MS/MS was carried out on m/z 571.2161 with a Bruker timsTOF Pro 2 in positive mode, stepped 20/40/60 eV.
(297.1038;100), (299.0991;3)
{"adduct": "[2M+Na]+", "neutral_mass": "274.1140", "formula": "C15H18N2OS", "fragments": "297.1038 C15H18N2NaOS+"}
